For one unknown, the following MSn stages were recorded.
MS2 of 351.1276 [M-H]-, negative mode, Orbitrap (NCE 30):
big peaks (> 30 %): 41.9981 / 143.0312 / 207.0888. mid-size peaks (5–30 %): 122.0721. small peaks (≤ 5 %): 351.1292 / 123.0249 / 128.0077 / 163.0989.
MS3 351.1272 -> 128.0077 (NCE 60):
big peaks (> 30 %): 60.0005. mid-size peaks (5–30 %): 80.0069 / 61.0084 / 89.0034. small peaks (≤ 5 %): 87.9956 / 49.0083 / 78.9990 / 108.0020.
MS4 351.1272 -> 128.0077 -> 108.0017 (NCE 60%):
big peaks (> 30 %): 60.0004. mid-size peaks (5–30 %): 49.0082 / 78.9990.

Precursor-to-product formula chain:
C16H17F2N4O3- -(C10H15N4O2)-> C6H2F2O- -(FH)-> C6HFO-
Assigned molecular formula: C16H18F2N4O3
Structure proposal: COc1ccc(F)c(C(=O)NCC2CCC(c3n[nH]c(C)n3)O2)c1F
